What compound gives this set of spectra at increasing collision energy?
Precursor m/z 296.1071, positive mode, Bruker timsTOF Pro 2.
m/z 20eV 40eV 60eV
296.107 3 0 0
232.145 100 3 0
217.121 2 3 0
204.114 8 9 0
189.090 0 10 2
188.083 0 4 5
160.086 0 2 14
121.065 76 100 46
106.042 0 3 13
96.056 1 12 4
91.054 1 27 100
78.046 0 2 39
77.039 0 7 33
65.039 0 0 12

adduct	[M+H]+
fragments	121.065 C8H9O+; 96.056 C4H6N3+; 91.054 C7H7+; 78.046 C6H6+; 77.039 C6H5+; 65.039 C5H5+
formula	C13H17N3O3S
smiles	CCn1c(C)nnc1S(=O)(=O)Cc1cccc(OC)c1
name	4-ethyl-3-[(3-methoxyphenyl)methanesulfonyl]-5-methyl-4H-1,2,4-triazole
